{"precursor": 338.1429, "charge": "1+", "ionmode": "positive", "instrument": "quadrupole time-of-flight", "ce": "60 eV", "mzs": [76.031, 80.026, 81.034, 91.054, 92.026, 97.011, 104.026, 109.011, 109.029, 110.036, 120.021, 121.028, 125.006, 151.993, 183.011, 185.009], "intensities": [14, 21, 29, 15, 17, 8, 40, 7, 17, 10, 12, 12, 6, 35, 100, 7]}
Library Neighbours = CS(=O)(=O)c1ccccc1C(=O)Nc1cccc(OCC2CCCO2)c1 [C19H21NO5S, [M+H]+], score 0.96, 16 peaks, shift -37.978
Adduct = [M+H]+
Candidate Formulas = C17H21ClFN3O (-0.3 ppm), C17H23NO4S (+2.5 ppm), C12H23F4NO3S (+6.4 ppm), C14H25Cl2N3O2 (+9.6 ppm); 50 CHNOPSFCl formulas within 10 ppm
Formula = C17H23NO4S
Smiles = CS(=O)(=O)c1ccccc1C(=O)N1CCC(C2CCOC2)CC1
